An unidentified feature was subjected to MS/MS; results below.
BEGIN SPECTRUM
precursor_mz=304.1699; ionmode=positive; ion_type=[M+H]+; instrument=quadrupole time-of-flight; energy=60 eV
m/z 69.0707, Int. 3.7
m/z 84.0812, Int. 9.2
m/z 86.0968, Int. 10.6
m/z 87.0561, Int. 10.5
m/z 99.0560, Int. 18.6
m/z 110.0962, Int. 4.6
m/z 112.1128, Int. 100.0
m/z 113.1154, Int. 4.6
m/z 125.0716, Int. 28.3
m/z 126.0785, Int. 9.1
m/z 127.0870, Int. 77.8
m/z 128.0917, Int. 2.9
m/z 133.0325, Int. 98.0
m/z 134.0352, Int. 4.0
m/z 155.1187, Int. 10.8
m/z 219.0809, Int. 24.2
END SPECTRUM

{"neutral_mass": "303.1617", "precursor_ion": "C13H26N3O3S+", "fragments": "219.0809 C8H15N2O3S+; 155.1187 C8H15N2O+; 133.0325 C5H9O2S+; 127.0870 C6H11N2O+; 125.0716 C6H9N2O+; 112.1128 C7H14N+; 99.0560 C4H7N2O+; 86.0968 C5H12N+", "neutral_losses": "C5H11N (piperidine) to 219.0809", "diagnostic_ions": "84.0812 = tetrahydropyridinium (piperidine type)", "formula": "C13H25N3O3S", "rdbe": "3", "groups": "tertiary amine; urea; piperidine", "smiles": "O=C(NCCN1CCCCC1)NCC1CCS(=O)(=O)C1"}
